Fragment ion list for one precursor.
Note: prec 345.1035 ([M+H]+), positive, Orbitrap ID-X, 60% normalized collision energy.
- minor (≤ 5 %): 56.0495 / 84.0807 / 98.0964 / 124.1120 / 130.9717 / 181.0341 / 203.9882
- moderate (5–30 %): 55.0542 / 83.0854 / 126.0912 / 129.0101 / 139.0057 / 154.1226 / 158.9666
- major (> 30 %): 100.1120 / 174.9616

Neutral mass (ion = [M+H]+): 345.1035 - 1.0073 = 344.0962 Da.
Formula: C15H21ClN2O3S, +0.2 ppm, RDBE 6 (one of 48 candidates at 5 ppm).
Sub-formulas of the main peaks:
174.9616 C6H4ClO2S+, loss of C9H18N2O
158.9666 C6H4ClOS+, loss of C9H18N2O2
154.1226 C9H16NO+, loss of C6H6ClNO2S
126.0912 C7H12NO+, loss of C8H10ClNO2S
100.1120 C6H14N+, loss of C9H8ClNO3S
83.0854 C6H11+, loss of C9H11ClN2O3S
55.0542 C4H7+, loss of C11H15ClN2O3S
Which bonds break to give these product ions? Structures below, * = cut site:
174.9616 *S(=O)(=O)c1ccc(Cl)cc1
154.1226 *CCC(=O)N1CCC(C)CC1
126.0912 *C(=O)N1CCC(C)CC1
100.1120 *N1CCC(C)CC1
Formula C15H21ClN2O3S - structure CC1CCN(C(=O)CCNS(=O)(=O)c2ccc(Cl)cc2)CC1.
